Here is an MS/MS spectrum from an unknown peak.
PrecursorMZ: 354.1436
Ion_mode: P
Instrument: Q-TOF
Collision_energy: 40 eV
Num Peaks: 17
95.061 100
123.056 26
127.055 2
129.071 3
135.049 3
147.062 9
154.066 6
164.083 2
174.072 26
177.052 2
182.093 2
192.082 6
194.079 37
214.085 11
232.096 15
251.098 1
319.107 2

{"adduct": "[M+H]+", "formula": "C17H18F3N3O2", "smiles": "Cn1ccc(CC(=O)N2CC(O)CC2c2ccccc2C(F)(F)F)n1", "name": "1-{4-hydroxy-2-[2-(trifluoromethyl)phenyl]pyrrolidin-1-yl}-2-(1-methyl-1H-pyrazol-3-yl)ethan-1-one"}
